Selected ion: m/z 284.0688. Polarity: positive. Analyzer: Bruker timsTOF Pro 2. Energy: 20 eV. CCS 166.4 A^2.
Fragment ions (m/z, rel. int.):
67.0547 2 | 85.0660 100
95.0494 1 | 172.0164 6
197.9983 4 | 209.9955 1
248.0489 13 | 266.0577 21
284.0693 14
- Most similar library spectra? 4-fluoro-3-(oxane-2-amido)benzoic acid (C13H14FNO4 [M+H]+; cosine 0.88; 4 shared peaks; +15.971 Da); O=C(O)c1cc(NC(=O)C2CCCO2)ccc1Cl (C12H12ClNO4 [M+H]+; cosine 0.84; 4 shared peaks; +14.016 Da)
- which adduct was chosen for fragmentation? [M+H]+
- Formulas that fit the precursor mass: C13H14ClNO4 (+1.4 ppm), C9H15FNO6P (-2.0 ppm), C9H15F2N3OS2 (-3.3 ppm), C14H12F3NS (-9.6 ppm); 37 CHNOPSFCl formulas within 10 ppm
- Formula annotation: C13H14ClNO4
- Anyone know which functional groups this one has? carboxylic acid; amide; benzene ring; aryl chloride
- Predicted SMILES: CC1CCC(C(=O)Nc2ccc(Cl)c(C(=O)O)c2)O1
- So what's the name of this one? 2-chloro-5-(5-methyloxolane-2-amido)benzoic acid
